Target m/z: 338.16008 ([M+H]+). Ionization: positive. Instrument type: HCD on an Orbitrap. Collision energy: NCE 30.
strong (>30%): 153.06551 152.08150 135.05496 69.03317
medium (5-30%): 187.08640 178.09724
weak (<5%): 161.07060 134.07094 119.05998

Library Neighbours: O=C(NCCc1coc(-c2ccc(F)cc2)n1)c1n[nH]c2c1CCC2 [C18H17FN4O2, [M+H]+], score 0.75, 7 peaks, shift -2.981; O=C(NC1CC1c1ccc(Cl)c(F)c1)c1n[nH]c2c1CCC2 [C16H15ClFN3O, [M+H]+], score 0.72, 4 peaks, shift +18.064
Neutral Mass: 337.1539
Formula: C18H19N5O2
Groups: amide; benzene ring; pyrazole
Smiles: c1ccccc1-c1noc(CC(C)NC(=O)c2n[nH]c3c2CCC3)n1
